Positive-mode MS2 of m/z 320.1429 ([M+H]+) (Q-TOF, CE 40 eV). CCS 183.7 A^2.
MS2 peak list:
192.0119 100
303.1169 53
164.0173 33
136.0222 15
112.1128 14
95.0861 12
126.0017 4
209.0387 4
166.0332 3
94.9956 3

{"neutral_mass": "319.1354", "fragments": "303.1169 C16H19N2O2S+, 192.0119 C9H6NO2S+, 164.0173 C8H6NOS+, 136.0222 C7H6NS+, 112.1128 C7H14N+", "formula": "C16H21N3O2S", "rdbe": "8", "smiles": "Cc1nc(-c2cc(C(=O)N3CCCC(C)C3CN)co2)cs1"}
